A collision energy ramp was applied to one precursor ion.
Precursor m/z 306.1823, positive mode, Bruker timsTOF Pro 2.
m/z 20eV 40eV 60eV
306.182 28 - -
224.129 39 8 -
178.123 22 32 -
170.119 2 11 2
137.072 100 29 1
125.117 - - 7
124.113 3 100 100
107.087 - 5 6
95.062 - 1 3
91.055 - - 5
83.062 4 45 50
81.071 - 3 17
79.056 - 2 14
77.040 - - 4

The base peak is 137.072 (C7H9N2O+) when the collision energy is low and 124.113 (C8H14N+) when it is high.
1. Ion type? [M+H]+
2. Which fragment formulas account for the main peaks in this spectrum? 224.129 C12H18NO3+, 178.123 C11H16NO+, 170.119 C9H16NO2+, 137.072 C7H9N2O+, 124.113 C8H14N+, 83.062 C4H7N2+, 81.071 C6H9+, 79.056 C6H7+
3. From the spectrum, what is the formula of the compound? C16H23N3O3
4. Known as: 1-[3-(4-methyl-1H-pyrazol-1-yl)propanoyl]-octahydro-1H-indole-2-carboxylic acid
5. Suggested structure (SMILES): Cc1cnn(CCC(=O)N2C(C(=O)O)CC3CCCCC32)c1
